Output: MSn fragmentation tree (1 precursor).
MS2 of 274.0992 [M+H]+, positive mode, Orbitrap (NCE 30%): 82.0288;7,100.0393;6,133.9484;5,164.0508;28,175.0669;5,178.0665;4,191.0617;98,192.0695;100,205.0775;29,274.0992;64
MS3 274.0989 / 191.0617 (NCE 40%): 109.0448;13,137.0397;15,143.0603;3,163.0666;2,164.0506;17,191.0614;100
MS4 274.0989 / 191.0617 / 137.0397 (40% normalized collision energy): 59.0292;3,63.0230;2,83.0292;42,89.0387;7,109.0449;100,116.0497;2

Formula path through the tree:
C14H13FN3O2+, minus C4H5NO gives C10H8FN2O+, minus C2H2N2 gives C8H6FO+
Question: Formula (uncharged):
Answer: C14H12FN3O2
Question: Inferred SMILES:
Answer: Cn1nccc1-c1ccc(F)cc1OCc1ccon1
